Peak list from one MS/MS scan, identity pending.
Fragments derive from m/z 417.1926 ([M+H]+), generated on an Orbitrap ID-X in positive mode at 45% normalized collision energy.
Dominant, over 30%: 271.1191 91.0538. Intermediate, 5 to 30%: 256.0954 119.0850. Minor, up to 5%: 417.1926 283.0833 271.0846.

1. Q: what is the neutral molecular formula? C24H24N4O3
2. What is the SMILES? CCC(C(=O)Nc1cc(-c2cn3nc(OC)ccc3n2)ccc1OC)c1ccccc1
